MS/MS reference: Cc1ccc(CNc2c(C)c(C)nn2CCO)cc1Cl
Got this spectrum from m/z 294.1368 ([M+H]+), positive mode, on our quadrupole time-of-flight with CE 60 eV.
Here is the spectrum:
Ion m/z	norm. int.	Ion
77.0391	0.88	C6H5+
96.0561	0.75
103.0546	0.97	C8H7+
110.0718	1.00	C5H8N3+
111.0791	0.38
124.0875	0.38	C6H10N3+
139.0315	0.76	C8H8Cl+
Collision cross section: 169.0
